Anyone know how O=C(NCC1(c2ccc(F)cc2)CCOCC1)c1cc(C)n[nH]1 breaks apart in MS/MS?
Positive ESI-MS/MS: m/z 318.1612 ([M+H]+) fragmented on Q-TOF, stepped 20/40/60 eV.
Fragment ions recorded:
| m/z | rel. int. | ion |
|---|---|---|
| 109.042 | 100 |  |
| 318.162 | 50 | C17H21FN3O2+ |
| 126.067 | 24 |  |
| 147.061 | 12 | C10H8F+ |
| 175.093 | 5 | C12H12F+ |
| 146.054 | 4 | C10H7F+ |
| 149.077 | 4 | C10H10F+ |
| 138.067 | 3 |  |
| 160.069 | 2 | C11H9F+ |
| 133.046 | 2 | C9H6F+ |
| 163.093 | 2 | C11H12F+ |
| 127.054 | 2 | C10H7+ |
| 123.062 | 2 | C8H8F+ |
| 83.030 | 2 |  |
Ion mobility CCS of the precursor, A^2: 174.7
